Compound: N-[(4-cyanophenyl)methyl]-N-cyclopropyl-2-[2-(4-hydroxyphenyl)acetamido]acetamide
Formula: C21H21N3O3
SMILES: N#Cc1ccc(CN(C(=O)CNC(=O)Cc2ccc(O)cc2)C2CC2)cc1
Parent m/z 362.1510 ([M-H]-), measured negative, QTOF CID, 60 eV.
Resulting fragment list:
102.036  1000 C7H4N-
169.040  374 C10H5N2O-
93.034  352 C6H5O-
116.050  328 C8H6N-
131.061  268 C8H7N2-
157.040  256 C9H5N2O-
120.053  221
197.072  147 C12H9N2O-
